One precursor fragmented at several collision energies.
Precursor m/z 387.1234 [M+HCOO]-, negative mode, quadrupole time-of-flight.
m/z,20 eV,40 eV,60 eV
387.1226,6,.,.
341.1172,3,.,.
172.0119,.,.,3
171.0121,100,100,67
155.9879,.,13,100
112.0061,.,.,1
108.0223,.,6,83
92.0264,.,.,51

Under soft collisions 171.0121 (C7H7O3S-) leads; under hard collisions 155.9879 (C6H4O3S-) leads.
MS2 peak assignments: 171.0121 C7H7O3S-, 155.9879 C6H4O3S-, 92.0264 C6H4O-. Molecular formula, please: C15H22N2O5S. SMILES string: CS(=O)(=O)c1ccc(OCCNC(=O)N2CCCC(O)C2)cc1. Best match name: 3-hydroxy-N-[2-(4-methanesulfonylphenoxy)ethyl]piperidine-1-carboxamide.
